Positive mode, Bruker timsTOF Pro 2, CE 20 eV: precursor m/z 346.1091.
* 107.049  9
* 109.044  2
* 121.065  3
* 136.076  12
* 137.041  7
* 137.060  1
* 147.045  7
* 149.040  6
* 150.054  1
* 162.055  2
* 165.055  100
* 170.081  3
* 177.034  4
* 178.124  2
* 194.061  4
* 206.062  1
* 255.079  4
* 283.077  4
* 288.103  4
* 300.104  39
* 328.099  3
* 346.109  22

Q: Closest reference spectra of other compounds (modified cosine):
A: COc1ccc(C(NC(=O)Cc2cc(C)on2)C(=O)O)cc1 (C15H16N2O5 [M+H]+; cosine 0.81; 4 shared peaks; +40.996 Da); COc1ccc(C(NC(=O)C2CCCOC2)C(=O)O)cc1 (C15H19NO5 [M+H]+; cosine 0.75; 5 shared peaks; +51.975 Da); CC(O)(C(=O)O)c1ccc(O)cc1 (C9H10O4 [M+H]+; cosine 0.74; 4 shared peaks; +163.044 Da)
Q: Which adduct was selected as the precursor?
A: [M+H]+
Q: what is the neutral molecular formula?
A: C18H16FNO5
Q: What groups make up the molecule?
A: carboxylic acid; amide; benzene ring; aryl fluoride
Q: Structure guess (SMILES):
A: O=C(O)COc1cccc(CNC(=O)C2Cc3cccc(F)c3O2)c1
